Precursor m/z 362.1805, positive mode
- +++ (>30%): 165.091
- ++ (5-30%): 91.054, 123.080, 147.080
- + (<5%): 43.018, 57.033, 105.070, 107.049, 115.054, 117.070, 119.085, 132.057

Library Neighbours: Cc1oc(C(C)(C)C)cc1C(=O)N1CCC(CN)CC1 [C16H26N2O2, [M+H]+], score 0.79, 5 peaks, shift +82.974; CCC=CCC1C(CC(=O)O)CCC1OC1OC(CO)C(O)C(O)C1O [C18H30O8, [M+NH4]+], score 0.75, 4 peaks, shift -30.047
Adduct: [M+NH4]+
Neutral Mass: 344.1471
Candidate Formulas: C16H23F2N2O2P (+0.4 ppm), C18H21FN4S (-1.2 ppm), C16H24O8 (-1.3 ppm), C11H21N8O3P (-2.2 ppm); 31 CHNOPSFCl formulas within 5 ppm
Formula: C16H24O8
Fragments: 165.091 C10H13O2+, 147.080 C10H11O+, 91.054 C7H7+
Diagnostic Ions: 91.054 = benzyl/tropylium
Class: Organic oxygen compounds > Organooxygen compounds > Carbohydrates and carbohydrate conjugates
Smiles: COc1ccc(C(OC2OC(CO)C(O)C(O)C2O)C(C)O)cc1
Instrument: Orbitrap ID-X
Collision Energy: NCE 15/20/60 merged
